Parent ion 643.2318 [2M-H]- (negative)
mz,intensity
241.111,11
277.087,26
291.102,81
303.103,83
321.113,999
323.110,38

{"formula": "C15H19ClN4O2", "smiles": "CN(Cc1cc(O)ccc1Cl)Cc1nnc2n1CCOCC2", "name": "4-chloro-3-{[methyl({5H,6H,8H,9H-[1,2,4]triazolo[4,3-d][1,4]oxazepin-3-yl}methyl)amino]methyl}phenol", "instrument": "Bruker timsTOF Pro 2", "collision_energy": "40 eV", "ccs": "242.2"}
